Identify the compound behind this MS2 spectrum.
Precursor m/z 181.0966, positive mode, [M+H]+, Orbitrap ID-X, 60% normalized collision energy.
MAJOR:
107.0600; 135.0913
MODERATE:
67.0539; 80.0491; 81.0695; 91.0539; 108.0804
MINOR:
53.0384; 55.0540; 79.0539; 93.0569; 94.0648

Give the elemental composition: C9H12N2O2. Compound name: 2-(4,5,6,7-tetrahydro-1H-indazol-3-yl)acetic acid. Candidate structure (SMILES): O=C(O)Cc1n[nH]c2c1CCCC2.
